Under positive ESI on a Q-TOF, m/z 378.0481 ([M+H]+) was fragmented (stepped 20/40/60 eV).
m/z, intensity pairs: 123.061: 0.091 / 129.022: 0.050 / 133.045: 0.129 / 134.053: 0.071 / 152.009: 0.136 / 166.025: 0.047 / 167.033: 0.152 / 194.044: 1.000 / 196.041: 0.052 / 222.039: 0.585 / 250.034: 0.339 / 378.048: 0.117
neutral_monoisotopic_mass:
377.0401
Fragment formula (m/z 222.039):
C11H9FNOS+
Which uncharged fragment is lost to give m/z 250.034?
C5H5ClN2
Formula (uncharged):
C17H13ClFN3O2S
Compute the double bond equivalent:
12
Connectivity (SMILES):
Cc1sc(=O)n(CC(=O)Nc2ccc(Cl)cn2)c1-c1ccc(F)cc1
